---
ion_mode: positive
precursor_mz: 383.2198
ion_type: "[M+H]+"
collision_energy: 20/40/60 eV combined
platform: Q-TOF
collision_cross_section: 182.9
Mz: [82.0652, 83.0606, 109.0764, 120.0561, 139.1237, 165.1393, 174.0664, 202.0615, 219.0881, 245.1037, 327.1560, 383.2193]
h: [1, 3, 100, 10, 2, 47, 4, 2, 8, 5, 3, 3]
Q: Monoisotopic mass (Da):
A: 382.2117
Q: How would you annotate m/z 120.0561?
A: C6H6N3+
Q: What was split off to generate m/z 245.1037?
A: C8H14N2
Q: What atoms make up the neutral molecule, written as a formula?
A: C20H26N6O2
Q: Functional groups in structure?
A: amide; pyridine; pyrazole
Q: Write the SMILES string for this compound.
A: Cc1nn(C(C)(C)C)cc1C(C)NC(=O)CCc1nc(-c2ccccn2)no1
Q: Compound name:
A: N-[1-(1-tert-butyl-3-methyl-1H-pyrazol-4-yl)ethyl]-3-[3-(pyridin-2-yl)-1,2,4-oxadiazol-5-yl]propanamide
